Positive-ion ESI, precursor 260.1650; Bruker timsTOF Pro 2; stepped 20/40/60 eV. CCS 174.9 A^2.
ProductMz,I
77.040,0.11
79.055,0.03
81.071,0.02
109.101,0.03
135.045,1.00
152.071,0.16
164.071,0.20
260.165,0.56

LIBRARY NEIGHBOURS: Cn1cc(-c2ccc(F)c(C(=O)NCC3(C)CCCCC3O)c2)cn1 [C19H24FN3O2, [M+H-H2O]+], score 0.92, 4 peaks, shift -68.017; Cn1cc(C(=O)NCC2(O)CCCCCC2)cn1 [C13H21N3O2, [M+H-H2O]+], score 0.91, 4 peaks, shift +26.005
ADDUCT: [M+H-CH3OH]+
NEUTRAL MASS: 291.1834
CANDIDATE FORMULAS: C10H25N7OS (-0.7 ppm), C17H25NO3 (+1.7 ppm), C14H26FNO4 (-2.2 ppm), C12H26ClN5O (+4.6 ppm), C14H29NO3S (-9.9 ppm); 9 CHNOPSFCl formulas within 10 ppm
FORMULA: C17H25NO3
FRAGMENTS: 164.071 C9H10NO2+, 152.071 C8H10NO2+, 135.045 C8H7O2+
GROUPS: amide, methoxy, furan
NAME: N-[(4-methoxy-1-methylcyclohexyl)methyl]-4H,5H,6H-cyclopenta[c]furan-1-carboxamide
SMILES: C1Cc2coc(C(=O)NCC3(C)CCC(OC)CC3)c2C1
